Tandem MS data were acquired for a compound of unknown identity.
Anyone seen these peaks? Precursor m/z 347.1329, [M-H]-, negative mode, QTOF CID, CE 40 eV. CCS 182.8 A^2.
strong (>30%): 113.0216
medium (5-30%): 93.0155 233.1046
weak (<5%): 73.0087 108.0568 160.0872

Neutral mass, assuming [M-H]-: 347.1329 + 1.0073 = 348.1402 Da.
How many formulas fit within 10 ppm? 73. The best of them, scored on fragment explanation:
C10H18F2N10S -0.8 ppm, 100%
C17H18F2N4O2 +1.1 ppm, 100%
C14H19F3N4O3 -2.2 ppm, 100%
C12H19ClF2N8 +3.6 ppm, 100%
C10H15F3N10O +5.6 ppm, 100%
Fragment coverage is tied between C17H18F2N4O2 and C10H18F2N10S; the assignment is C17H18F2N4O2 (+1.1 ppm, RDBE 10).
Interpretation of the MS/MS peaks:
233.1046 C11H13N4O2-, loss of C6H4F2
113.0216 C6H3F2-, loss of C11H14N4O2
108.0568 C5H6N3-, loss of C12H11F2NO2
73.0087 C6H-, loss of C11H16F2N4O2
Assigned: 2,3-difluoro-N-[(3S,4S)-3-[(2-methylpyrimidin-4-yl)amino]oxan-4-yl]benzamide / C17H18F2N4O2 / Cc1nccc(NC2COCCC2NC(=O)c2cccc(F)c2F)n1
